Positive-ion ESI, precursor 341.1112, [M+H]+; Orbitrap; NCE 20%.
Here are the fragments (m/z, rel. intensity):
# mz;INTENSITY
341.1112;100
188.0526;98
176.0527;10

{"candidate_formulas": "C8H17ClF4N6O2 (+0.5 ppm), C10H21Cl2F3N4O (-1.6 ppm), C19H17FN2OS (-1.9 ppm); 44 CHNOPSFCl formulas within 5 ppm", "formula": "C19H17FN2OS", "groups": "amide, benzene ring, thiazole, aryl fluoride", "smiles": "c1(-c2nc(C)cs2)ccc(CNC(=O)Cc2cccc(F)c2)cc1", "name": "2-(3-FLUOROPHENYL)-N-{[4-(4-METHYL-1,3-THIAZOL-2-YL)PHENYL]METHYL}ACETAMIDE"}
